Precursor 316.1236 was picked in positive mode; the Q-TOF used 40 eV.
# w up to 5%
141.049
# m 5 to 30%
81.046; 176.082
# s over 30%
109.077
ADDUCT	[M+H]+
FORMULA	C15H17N5OS
PRECURSOR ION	C15H18N5OS+
GROUPS	methoxy, thioether, benzene ring, imidazole
SMILES	CCn1ccnc1CSc1nnc(-c2ccc(OC)cc2)[nH]1
